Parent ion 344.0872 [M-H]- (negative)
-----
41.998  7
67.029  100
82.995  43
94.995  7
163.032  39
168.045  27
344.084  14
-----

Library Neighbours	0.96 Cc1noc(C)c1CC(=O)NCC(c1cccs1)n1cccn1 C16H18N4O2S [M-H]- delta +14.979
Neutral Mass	345.0947
Formula	C17H16FN3O2S
Fragments	41.998 CNO-
Smiles	Fc1cc(C(=O)NCC(c2cccs2)n2cccn2)ccc1OC
Instrument	Orbitrap ID-X
Collision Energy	merged NCE 20/30/60
